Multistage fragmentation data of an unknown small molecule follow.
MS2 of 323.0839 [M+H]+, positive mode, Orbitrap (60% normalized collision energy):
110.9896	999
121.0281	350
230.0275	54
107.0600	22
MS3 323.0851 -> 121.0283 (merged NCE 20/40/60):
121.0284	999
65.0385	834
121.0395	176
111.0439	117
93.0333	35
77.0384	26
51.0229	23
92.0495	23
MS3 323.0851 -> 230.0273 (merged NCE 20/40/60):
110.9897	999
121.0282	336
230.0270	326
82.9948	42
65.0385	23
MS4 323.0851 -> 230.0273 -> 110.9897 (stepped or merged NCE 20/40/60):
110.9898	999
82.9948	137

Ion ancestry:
C18H15N2O2S+ -(C6H7N)-> C12H8NO2S+ -(C7H5NO)-> C5H3OS+
formula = C18H14N2O2S
smiles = c1ccsc1C(=O)Nc1ccc(C(=O)Nc2ccccc2)cc1
